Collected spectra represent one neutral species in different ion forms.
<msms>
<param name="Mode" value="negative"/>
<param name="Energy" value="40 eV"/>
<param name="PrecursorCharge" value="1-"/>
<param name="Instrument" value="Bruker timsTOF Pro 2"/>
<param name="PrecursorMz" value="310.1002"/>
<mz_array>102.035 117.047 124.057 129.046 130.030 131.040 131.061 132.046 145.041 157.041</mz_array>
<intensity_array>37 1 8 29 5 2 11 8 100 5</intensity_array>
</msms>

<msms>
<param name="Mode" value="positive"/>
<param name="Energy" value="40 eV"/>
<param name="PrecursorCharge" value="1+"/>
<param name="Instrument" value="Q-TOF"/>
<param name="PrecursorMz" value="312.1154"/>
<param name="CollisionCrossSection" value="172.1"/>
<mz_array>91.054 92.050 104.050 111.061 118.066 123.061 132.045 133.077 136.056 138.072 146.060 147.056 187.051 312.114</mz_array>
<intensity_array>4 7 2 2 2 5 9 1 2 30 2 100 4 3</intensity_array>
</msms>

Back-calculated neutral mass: 311.1075 from 310.1002 as [M-H]-; 311.1081 from 312.1154 as [M+H]+.
Question: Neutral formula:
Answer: C17H14FN3O2
Question: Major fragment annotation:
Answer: from the [M-H]- precursor, 145.041 C8H5N2O-, 131.061 C8H7N2-, 129.046 C8H5N2-, 124.057 C7H7FN-, 102.035 C7H4N-
Question: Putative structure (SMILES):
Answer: Cc1cccc(NC(=O)Cn2ncc(=O)c3ccccc32)c1F
Question: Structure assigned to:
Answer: N-(2-fluoro-3-methylphenyl)-2-(4-oxo-1,4-dihydrocinnolin-1-yl)acetamide
